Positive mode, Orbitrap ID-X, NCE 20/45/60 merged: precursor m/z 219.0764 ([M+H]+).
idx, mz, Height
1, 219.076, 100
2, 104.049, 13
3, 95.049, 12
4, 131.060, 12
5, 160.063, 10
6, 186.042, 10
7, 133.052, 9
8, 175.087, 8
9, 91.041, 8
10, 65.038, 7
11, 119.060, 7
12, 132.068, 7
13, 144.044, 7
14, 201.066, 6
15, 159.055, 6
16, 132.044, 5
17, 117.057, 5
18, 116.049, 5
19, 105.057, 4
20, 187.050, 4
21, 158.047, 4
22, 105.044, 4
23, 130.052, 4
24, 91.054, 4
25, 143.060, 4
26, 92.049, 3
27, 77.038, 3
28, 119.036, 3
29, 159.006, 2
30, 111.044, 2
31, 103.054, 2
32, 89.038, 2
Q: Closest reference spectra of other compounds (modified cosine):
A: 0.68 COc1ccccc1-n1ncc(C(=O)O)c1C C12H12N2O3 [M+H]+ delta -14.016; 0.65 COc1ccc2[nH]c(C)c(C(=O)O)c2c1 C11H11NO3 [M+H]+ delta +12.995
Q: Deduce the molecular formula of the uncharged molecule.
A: C11H10N2O3
Q: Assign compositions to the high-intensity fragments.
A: 186.042 C10H6N2O2+; 175.087 C10H11N2O+; 160.063 C9H8N2O+; 132.068 C8H8N2+; 131.060 C8H7N2+
Q: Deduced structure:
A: c1(C(=O)O)cnn(-c2ccccc2)c1OC
Q: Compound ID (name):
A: 5-Methoxy-1-phenyl-1H-pyrazole-4-carboxylic acid
